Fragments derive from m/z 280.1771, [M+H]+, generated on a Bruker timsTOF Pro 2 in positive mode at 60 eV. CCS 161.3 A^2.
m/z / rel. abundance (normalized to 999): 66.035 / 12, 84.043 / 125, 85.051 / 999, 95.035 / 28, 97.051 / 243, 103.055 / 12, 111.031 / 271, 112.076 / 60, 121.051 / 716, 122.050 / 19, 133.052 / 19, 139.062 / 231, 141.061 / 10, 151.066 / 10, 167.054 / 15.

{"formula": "C13H21N5O2", "smiles": "CCN1CC(C(=O)Nc2ncnn2C(C)(C)C)CC1=O", "name": "N-(1-tert-butyl-1H-1,2,4-triazol-5-yl)-1-ethyl-5-oxopyrrolidine-3-carboxamide"}
